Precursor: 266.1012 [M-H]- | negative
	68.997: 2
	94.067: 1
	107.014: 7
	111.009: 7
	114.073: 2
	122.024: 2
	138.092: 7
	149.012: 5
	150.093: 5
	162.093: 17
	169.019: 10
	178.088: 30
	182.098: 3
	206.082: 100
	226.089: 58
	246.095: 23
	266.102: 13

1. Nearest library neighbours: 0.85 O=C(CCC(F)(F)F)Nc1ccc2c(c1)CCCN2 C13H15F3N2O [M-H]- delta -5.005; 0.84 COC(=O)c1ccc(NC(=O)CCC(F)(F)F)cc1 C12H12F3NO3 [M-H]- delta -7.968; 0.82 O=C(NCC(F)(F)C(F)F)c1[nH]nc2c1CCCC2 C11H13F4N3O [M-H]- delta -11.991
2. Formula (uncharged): C11H16F3NO3
3. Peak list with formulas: 226.089 C11H13FNO3-; 206.082 C11H12NO3-; 178.088 C10H12NO2-
4. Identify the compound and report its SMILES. CCCCN(CC(F)(F)F)C(=O)C1CC1C(=O)O
5. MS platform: Bruker timsTOF Pro 2
6. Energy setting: 20 eV
7. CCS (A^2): 154.1
